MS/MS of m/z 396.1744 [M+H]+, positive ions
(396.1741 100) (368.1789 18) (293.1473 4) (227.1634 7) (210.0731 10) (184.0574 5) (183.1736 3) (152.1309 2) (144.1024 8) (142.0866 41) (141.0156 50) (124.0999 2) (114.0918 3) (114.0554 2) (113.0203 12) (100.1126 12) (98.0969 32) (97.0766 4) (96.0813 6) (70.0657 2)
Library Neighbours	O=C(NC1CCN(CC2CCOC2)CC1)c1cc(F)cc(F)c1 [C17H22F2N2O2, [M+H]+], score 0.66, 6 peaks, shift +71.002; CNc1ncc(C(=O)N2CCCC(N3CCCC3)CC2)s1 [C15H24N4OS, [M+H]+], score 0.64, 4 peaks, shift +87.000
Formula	C19H23F2N3O4
Fragments	368.1789 C18H24F2N3O3+, 142.0866 C7H12NO2+, 141.0156 C7H3F2O+, 113.0203 C6H3F2+, 98.0969 C6H12N+
Smiles	O=C(O)CN1CCCCC(N2CCN(C(=O)c3ccc(F)c(F)c3)CC2)C1=O
Instrument	Bruker timsTOF Pro 2
Collision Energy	20/40/60 eV combined
Ccs	196.9
